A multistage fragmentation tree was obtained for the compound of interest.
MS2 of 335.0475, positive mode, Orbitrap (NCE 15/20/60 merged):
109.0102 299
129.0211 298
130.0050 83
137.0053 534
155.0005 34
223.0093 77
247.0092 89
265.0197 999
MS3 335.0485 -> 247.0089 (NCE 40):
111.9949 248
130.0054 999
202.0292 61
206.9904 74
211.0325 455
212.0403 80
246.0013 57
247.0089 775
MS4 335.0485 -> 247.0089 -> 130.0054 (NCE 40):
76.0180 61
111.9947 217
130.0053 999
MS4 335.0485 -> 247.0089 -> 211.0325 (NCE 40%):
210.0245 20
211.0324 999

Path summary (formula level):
C13H12ClN6OS+ -(CH4N4O)-> C12H8ClN2S+ -(ClH)-> C12H7N2S+
ADDUCT: [M+H]+
FORMULA: C13H11ClN6OS
SMILES: O=C(CC(c1ccsc1)n1cnnn1)Nc1ccc(Cl)cn1
